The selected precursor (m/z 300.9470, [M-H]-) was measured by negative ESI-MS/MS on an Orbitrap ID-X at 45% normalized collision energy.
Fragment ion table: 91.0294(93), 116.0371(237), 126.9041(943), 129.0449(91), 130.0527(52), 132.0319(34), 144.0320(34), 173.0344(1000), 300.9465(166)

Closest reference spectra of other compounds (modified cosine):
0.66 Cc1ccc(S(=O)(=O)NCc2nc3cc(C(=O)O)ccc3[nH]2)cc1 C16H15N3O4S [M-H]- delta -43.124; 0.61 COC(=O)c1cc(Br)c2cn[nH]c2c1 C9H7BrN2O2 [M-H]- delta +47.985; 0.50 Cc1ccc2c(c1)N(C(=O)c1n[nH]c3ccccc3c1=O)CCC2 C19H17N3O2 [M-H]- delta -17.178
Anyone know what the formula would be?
C9H7IN2O2
Main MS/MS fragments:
173.0344 C9H5N2O2-; 144.0320 C8H4N2O-; 132.0319 C7H4N2O-; 130.0527 C8H6N2-; 129.0449 C8H5N2-; 126.9041 I-; 116.0371 C7H4N2-
Predicted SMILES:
COC(=O)c1cc2[nH]ncc2cc1I
Name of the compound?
Methyl 5-iodo-1H-indazole-6-carboxylate
